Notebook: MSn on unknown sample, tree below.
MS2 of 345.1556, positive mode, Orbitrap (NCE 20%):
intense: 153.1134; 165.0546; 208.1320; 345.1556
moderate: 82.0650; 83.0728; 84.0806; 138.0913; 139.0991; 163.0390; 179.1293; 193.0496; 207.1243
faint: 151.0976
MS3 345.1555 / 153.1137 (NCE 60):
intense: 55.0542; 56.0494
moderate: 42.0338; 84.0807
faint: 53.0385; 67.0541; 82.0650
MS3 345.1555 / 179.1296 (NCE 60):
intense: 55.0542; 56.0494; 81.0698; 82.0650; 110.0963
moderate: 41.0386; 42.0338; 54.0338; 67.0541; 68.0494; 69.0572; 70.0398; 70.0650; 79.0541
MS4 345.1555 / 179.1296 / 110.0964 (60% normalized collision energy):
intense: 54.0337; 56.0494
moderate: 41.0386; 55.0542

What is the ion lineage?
C17H21N4O4+, minus C10H8O4 gives C7H13N4+
C17H21N4O4+, minus C8H6O4 gives C9H15N4+, minus C2H3N3 gives C7H12N+
- Precursor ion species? [M+H]+
- So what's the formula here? C17H20N4O4
- Structure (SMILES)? C(=O)(C(C)Oc1ccc2c(c1)OCO2)N1CCC(n2nccn2)CC1
